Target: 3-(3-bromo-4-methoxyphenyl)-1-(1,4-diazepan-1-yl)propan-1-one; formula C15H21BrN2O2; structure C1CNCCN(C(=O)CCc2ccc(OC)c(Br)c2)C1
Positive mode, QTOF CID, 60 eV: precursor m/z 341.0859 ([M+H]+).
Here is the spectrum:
• 73.0772|0.03 <C3H9N2+>
• 77.0389|0.19 <C6H5+>
• 84.0813|0.06 <C5H10N+>
• 91.0548|0.03 <C7H7+>
• 101.1075|0.28 <C5H13N2+>
• 105.0339|0.30 <C7H5O+>
• 119.0495|0.03 <C8H7O+>
• 134.0728|0.03 <C9H10O+>
• 198.9757|1.00 <C8H8BrO+>
